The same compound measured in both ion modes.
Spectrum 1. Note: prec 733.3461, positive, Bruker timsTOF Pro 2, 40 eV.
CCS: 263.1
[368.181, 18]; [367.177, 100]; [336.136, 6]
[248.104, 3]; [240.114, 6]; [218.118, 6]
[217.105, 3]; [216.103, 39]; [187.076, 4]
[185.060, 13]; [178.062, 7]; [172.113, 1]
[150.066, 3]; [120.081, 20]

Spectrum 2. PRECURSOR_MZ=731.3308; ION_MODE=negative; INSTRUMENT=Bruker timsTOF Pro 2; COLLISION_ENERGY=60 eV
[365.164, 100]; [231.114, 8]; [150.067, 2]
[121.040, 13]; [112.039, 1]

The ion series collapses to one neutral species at 366.1694 from 733.3461 as [2M+H]+; 366.1690 from 731.3308 as [2M-H]-.
FORMULA: C20H22N4O3
FRAGMENTS: from the [2M-H]- precursor, 365.164 C20H21N4O3-, 231.114 C13H15N2O2-, 121.040 C6H5N2O-
SMILES: C1CN(C(=O)C2CCC(=O)N(C)C2c2ccccc2)Cc2c1nc[nH]c2=O
NAME: 1-methyl-5-{4-oxo-3H,4H,5H,6H,7H,8H-pyrido[4,3-d]pyrimidine-6-carbonyl}-6-phenylpiperidin-2-one
